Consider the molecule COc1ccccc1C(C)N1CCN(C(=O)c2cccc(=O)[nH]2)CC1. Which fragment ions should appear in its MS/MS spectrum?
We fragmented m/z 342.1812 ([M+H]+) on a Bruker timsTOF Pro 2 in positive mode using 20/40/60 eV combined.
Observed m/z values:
```text
- (208.1086,31) <C10H14N3O2+>
- (165.0663,8) <C8H9N2O2+>
- (135.0810,100) <C9H11O+>
- (122.0242,3) <C6H4NO2+>
- (120.0574,4)
- (105.0704,33) <C8H9+>
- (103.0548,11) <C8H7+>
- (94.0294,5) <C5H4NO+>
- (79.0549,10) <C6H7+>
- (77.0393,9) <C6H5+>
```
CCS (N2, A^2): 183.6
